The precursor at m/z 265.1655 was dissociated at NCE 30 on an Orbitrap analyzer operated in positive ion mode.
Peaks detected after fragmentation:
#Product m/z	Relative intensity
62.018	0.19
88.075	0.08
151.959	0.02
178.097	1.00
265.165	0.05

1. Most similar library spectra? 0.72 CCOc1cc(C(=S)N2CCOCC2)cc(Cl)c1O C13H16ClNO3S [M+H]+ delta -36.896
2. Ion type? [M+H]+
3. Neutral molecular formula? C13H20N4O2
4. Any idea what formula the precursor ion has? C13H21N4O2+
5. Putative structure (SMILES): CC(C)(C)c1ncc(NC(=O)N2CCOCC2)cn1
